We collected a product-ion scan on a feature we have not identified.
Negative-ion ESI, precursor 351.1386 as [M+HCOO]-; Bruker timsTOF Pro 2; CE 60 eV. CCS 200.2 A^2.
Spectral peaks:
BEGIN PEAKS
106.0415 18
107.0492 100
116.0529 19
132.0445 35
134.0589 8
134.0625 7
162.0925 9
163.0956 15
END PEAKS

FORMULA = C16H22N2O2S
SMILES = Cc1cccc2c1OCCC2NC(=O)NCC1CCCS1
NAME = 1-[(4R)-8-methyl-3,4-dihydro-2H-1-benzopyran-4-yl]-3-[(thiolan-2-yl)methyl]urea
